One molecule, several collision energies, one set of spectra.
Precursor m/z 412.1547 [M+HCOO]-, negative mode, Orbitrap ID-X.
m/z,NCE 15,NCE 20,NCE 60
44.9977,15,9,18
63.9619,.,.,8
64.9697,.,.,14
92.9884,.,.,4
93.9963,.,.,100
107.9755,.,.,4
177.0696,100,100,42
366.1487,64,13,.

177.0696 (C6H13N2O2S-) dominates at low energy and 93.9963 (CH4NO2S-) at high energy.
Main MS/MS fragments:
366.1487 C17H24N3O4S-, 177.0696 C6H13N2O2S-, 93.9963 CH4NO2S-, 64.9697 HO2S-
Best-fit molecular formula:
C17H25N3O4S
What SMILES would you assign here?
CNS(=O)(=O)C1CCN(C(=O)NC2COc3c(C)cccc3C2)CC1
